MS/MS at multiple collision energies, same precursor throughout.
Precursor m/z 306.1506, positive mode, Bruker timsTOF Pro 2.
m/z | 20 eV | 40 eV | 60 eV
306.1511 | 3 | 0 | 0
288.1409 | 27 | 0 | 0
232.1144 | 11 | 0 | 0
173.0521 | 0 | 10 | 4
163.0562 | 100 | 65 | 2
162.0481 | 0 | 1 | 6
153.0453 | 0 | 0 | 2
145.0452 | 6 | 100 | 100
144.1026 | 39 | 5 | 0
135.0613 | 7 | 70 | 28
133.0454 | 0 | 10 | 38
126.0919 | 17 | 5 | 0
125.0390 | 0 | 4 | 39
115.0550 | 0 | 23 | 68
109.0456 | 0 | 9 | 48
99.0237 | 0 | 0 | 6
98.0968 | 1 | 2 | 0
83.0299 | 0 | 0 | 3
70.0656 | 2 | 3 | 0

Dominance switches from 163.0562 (C10H8FO+) to 145.0452 (C10H6F+) across the collision energy range.
1. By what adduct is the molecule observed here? [M+H]+
2. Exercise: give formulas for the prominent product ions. 288.1409 C17H19FNO2+; 232.1144 C14H15FNO+; 163.0562 C10H8FO+; 145.0452 C10H6F+; 144.1026 C7H14NO2+; 135.0613 C9H8F+; 133.0454 C9H6F+; 126.0919 C7H12NO+
3. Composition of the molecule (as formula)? C17H20FNO3
4. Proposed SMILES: CC(CN(C(=O)C1CC1c1ccccc1F)C1CC1)C(=O)O
